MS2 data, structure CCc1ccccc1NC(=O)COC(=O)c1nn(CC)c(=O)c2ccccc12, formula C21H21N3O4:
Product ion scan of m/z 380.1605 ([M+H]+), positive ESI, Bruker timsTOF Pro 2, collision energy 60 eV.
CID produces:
LARGE: [102.0346 [C7H4N+] / 130.0297 [C8H4NO+]]
MEDIUM: [90.0345 [C6H4N+] / 117.0455 [C7H5N2+] / 145.0405 [C8H5N2O+]]
CCS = 190.3
